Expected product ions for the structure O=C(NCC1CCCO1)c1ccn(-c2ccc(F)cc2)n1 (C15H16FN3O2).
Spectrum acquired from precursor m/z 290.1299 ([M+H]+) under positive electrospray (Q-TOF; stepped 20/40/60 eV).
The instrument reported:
189.0470   1000 (C10H6FN2O+); 290.1303   307 (C15H17FN3O2+); 134.0408   217; 206.0732   115 (C10H9FN3O+); 160.0436   96 (C9H5FN2+); 107.0298   64; 141.0454   43; 161.0514   41 (C9H6FN2+); 272.1202   38 (C15H15FN3O+); 85.0657   37 (C5H9O+); 95.0299   33 (C6H4F+); 114.0344   26
Collision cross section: 166.9
